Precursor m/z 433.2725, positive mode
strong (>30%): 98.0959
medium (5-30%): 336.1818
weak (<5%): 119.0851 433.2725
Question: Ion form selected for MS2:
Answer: [M+H]+
Question: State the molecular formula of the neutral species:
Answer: C25H32N6O
Question: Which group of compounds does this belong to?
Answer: Organoheterocyclic compounds > Diazinanes > Piperazines
Question: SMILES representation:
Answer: CN1CCN(c2ccc(-n3cc(-c4ccncc4OCC4CCNCC4)cn3)cc2)CC1
Question: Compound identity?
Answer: MELK-8a
Question: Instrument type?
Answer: Orbitrap ID-X
Question: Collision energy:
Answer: NCE 20%
